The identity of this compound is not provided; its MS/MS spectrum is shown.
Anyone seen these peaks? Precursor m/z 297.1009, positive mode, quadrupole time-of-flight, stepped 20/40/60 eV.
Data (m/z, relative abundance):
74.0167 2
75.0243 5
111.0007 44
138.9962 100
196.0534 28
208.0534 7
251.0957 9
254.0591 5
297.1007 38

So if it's [M+H]+, the molecule itself is 297.1009 - 1.0073 = 296.0936 Da.
formula_candidates=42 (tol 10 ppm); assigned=C14H17ClN2O3; error=+2.9 ppm; rdbe=7
The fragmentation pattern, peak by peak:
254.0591 C12H13ClNO3+, loss of C2H5N
251.0957 C13H16ClN2O+, loss of formic acid (or H2O + CO) (CH2O2)
208.0534 C11H11ClNO+, loss of C3H7NO2
196.0534 C10H11ClNO+, loss of C4H7NO2
138.9962 C7H4ClO+, loss of C7H14N2O2
111.0007 C6H4Cl+, loss of C8H14N2O3
75.0243 C6H3+, loss of C8H15ClN2O3
Substructure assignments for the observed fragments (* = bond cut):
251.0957 *CN1CCCN(C(=O)c2ccccc2Cl)CC1
138.9962 *C(=O)c1ccccc1Cl
111.0007 *c1ccccc1Cl
75.0243 *c1ccccc1*
Output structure O=C(c1ccccc1Cl)N1CCCN(CC(=O)O)CC1, formula C14H17ClN2O3.
